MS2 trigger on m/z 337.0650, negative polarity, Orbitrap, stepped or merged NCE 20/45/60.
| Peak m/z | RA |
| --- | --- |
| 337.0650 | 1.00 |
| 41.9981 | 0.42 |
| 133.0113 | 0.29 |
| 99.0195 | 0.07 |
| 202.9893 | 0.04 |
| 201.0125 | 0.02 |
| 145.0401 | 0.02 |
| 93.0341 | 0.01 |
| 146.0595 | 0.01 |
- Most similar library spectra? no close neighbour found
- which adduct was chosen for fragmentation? [M-H]-
- Formula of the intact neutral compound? C18H14N2O3S
- Assigned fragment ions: 41.9981 CNO-
- Substructures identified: ketone, methoxy, carbamate, benzene ring, thiazole
- Structure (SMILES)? COC(=O)Nc1nc(-c2ccccc2)c(C(=O)c2ccccc2)s1
